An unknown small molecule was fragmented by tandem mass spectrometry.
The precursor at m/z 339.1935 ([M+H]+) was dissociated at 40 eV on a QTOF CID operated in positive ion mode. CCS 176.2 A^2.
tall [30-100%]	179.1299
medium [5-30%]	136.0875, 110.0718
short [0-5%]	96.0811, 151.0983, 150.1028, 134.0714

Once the [M+H]+ adduct is accounted for, M = 339.1935 - 1.0073 = 338.1862 Da.
Accurate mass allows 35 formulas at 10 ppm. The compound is C18H22N6O (+2.1 ppm, 11 rings plus double bonds).
My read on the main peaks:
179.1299 C9H15N4+, loss of C9H8N2O
136.0875 C7H10N3+, loss of C11H13N3O
110.0718 C5H8N3+, loss of C13H15N3O
96.0811 C6H10N+, loss of C12H13N5O
Fragment-to-structure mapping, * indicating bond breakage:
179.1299 *CN1CCCC(c2n[nH]c(C)n2)C1
96.0811 *CN1CCCC(*)C1
Match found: C18H22N6O / C1CCC(c2n[nH]c(C)n2)CN1CCc1nc(-c2ccccc2)no1
